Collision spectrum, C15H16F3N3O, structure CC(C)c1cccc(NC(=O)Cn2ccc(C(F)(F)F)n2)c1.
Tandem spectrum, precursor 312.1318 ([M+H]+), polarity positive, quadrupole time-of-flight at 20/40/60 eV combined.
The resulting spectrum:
mz,intensity,formula
149.0331,100,C5H4F3N2+
294.1219,55,C15H15F3N3+
312.1322,43,C15H17F3N3O+
270.0855,35,C12H11F3N3O+
148.1128,14,
252.0747,13,C12H9F3N3+
101.0208,11,
106.0660,9,
99.0358,8,C4H4FN2+
136.1130,6,
176.1076,5,C11H14NO+
133.0888,5,C9H11N+
